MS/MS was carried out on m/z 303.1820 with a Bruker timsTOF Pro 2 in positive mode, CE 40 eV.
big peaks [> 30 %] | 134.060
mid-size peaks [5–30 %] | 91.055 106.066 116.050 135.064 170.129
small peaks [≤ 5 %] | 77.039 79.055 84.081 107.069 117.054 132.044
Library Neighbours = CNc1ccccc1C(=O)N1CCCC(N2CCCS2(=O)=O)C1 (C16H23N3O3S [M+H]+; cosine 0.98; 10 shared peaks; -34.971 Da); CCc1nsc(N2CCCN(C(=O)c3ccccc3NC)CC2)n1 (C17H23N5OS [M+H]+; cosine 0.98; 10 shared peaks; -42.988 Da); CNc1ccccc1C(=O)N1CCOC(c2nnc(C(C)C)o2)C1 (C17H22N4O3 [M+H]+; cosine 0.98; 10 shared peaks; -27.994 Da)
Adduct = [M+H]+
Candidate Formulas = C16H22N4O2 (+1.5 ppm), C11H25F3N4S (-1.6 ppm), C13H26ClF3N2 (+3.5 ppm), C9H19FN10O (+6.6 ppm); 16 CHNOPSFCl formulas within 10 ppm
Formula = C16H22N4O2
Precursor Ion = C16H23N4O2+
Groups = amide, aniline nitrogen, urea, benzene ring, piperidine
Smiles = CNc1ccccc1C(=O)N1CCC(N2CCNC2=O)CC1
